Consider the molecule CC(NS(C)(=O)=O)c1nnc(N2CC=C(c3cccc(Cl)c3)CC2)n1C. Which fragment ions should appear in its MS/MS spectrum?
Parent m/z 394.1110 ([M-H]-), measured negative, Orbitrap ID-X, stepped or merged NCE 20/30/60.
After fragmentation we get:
Strong, > 30 %	55.0297; 78.9854; 120.0119; 394.1111
Medium, 5–30 %	63.9620; 93.9963; 104.9885; 217.0533; 230.0711
Weak, ≤ 5 %	40.0063; 67.0296; 273.0909
